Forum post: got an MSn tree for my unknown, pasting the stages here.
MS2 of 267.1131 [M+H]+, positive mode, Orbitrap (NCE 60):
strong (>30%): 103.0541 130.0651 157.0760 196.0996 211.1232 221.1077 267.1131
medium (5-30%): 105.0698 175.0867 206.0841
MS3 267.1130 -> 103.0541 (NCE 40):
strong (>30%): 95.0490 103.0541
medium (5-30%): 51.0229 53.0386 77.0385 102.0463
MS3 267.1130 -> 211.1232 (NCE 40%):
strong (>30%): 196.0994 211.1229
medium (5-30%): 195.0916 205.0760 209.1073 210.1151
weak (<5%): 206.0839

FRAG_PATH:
C16H15N2O2+ -(C2O2)-> C14H15N2+
Composition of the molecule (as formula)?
C16H14N2O2
Name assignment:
Tyrphostin AG1433
What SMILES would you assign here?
Cc1cc2ncc(-c3ccc(O)c(O)c3)nc2cc1C
